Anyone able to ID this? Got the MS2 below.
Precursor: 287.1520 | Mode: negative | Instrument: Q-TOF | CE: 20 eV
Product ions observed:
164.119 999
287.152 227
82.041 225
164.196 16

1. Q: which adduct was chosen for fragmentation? [M-H]-
2. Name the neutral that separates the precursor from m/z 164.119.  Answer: C6H5NO2
3. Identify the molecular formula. C15H20N4O2
4. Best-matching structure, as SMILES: C1CCCCC1n1nccc1NC(=O)NCc1ccoc1
5. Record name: 1-(1-cyclohexyl-1H-pyrazol-5-yl)-3-[(furan-3-yl)methyl]urea
